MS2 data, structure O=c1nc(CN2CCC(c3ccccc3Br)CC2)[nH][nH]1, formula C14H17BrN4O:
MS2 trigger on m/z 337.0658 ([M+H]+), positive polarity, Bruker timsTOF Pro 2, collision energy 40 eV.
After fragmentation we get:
{[70.0661,5] (C4H8N+) | [98.0355,4] (C3H4N3O+) | [129.0706,6] (C10H9+) | [130.0781,15] (C10H10+) | [252.0385,100] (C12H15BrN+) | [337.0675,13] (C14H18BrN4O+)}
